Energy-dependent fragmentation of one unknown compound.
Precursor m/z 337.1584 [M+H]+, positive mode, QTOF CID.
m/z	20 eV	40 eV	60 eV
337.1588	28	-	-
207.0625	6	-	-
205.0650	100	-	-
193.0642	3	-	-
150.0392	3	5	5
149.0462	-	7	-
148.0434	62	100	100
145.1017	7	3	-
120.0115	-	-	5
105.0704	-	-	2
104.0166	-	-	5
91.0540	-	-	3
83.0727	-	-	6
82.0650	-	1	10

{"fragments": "148.0434 C5H10NO2S+, 82.0650 C5H8N+", "formula": "C17H24N2O3S", "smiles": "C1(C)(C)CN(C(=O)CN2CCS(=O)(=O)CC2)C1c1ccccc1", "name": "4-[2-(3,3-dimethyl-2-phenylazetidin-1-yl)-2-oxoethyl]-1lambda6-thiomorpholine-1,1-dione"}
